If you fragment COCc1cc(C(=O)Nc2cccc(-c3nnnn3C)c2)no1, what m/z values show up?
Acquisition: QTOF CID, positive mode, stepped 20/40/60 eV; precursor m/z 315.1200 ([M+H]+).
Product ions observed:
- large [over 30%]: 159.0560 [C9H7N2O+]; 272.1040
- medium [5 to 30%]: 90.0345 [C6H4N+]; 132.0686; 170.0718; 226.0621; 258.0882; 315.1214 [C14H15N6O3+]
